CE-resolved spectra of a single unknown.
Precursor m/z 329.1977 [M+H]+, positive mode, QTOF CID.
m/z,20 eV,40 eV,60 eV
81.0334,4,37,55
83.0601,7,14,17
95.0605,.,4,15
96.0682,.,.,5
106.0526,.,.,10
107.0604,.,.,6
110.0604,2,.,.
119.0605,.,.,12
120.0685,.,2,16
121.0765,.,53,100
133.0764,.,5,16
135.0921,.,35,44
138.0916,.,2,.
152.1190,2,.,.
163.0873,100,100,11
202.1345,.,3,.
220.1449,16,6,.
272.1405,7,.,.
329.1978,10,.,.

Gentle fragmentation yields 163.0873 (C9H11N2O+) as the main ion, while stronger fragmentation makes 121.0765 (C7H9N2+) the main ion.
1. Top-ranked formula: C18H24N4O2
2. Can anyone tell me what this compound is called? (5R,6S)-1-cyclopropyl-5-({[(furan-2-yl)methyl]amino}methyl)-6-(1-methyl-1H-imidazol-2-yl)piperidin-2-one
3. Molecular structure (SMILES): Cn1ccnc1C1C(CNCc2ccco2)CCC(=O)N1C1CC1
